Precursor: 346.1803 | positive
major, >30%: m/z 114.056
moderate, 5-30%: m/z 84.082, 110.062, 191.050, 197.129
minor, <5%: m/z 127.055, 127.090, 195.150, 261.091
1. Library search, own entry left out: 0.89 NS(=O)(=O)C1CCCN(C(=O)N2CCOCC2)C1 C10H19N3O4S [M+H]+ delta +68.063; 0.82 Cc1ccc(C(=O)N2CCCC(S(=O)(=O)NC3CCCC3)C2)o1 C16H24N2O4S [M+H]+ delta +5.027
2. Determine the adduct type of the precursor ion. [M+H]+
3. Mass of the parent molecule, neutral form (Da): 345.1722
4. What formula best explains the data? C15H27N3O4S
5. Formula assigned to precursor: C15H28N3O4S+
6. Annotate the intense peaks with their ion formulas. 197.129 C10H17N2O2+; 114.056 C5H8NO2+; 84.082 C5H10N+
7. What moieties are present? sulfonamide; urea; piperidine; morpholine
8. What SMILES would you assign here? O=C(N1CCOCC1)N1CCCC(S(=O)(=O)NC2CCCC2)C1
9. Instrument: Bruker timsTOF Pro 2
10. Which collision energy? 40 eV
11. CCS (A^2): 180.8
